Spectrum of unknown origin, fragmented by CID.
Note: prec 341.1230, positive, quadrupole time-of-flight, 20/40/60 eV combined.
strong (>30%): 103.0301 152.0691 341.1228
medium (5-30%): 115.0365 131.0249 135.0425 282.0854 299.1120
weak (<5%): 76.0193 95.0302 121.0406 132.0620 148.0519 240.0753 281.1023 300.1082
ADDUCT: [M+H]+
FORMULA: C15H15F3N4O2
SMILES: CC(=O)NC1CCC(C(F)(F)F)N(C(=O)c2ccc(C#N)cn2)C1
